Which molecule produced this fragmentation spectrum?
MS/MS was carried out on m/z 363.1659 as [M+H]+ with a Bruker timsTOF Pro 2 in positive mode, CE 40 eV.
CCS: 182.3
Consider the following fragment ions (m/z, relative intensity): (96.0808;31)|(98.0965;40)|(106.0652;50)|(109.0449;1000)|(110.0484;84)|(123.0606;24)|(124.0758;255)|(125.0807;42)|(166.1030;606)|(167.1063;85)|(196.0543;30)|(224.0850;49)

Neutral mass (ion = [M+H]+): 363.1659 - 1.0073 = 362.1586 Da.
Taking C18H23FN4OS from the 75 candidates at 10 ppm (+2.7 ppm error, RDBE 9).
Here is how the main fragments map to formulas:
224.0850 C10H14N3OS+, loss of C8H10FN
166.1030 C10H13FN+, loss of C8H11N3OS
124.0758 C7H10NO+, loss of C11H14FN3S
109.0449 C7H6F+, loss of C11H18N4OS; fluorobenzyl
106.0652 C7H8N+, loss of C11H16FN3OS
Portions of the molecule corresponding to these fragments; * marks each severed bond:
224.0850 *CCN1CCCC1C(=O)Nc1nccs1
166.1030 *CCN(C)Cc1ccc(F)cc1
124.0758 *CCN1CCCC1C(*)=O
109.0449 *Cc1ccc(F)cc1
Spectrum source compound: CN(CCN1CCCC1C(=O)Nc1nccs1)Cc1ccc(F)cc1, C18H23FN4OS.
